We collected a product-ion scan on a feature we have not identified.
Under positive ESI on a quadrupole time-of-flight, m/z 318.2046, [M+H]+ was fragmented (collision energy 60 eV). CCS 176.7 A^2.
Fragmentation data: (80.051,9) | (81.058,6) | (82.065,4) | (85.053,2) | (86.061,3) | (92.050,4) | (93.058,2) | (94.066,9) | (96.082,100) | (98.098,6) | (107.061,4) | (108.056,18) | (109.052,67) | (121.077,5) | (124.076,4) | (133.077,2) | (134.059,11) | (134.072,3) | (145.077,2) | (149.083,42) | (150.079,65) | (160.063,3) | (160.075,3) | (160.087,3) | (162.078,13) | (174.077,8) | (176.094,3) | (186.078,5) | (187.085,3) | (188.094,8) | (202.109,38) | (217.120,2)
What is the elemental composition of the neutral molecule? C15H23N7O
Key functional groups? amide; tertiary amine; aniline nitrogen; piperidine; pyrimidine
Q: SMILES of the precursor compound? N(C)(C)C(=O)CN1CCC(Nc2cc(C)nc3ncnn23)CC1
What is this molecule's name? N,N-dimethyl-2-[4-({5-methyl-[1,2,4]triazolo[1,5-a]pyrimidin-7-yl}amino)piperidin-1-yl]acetamide
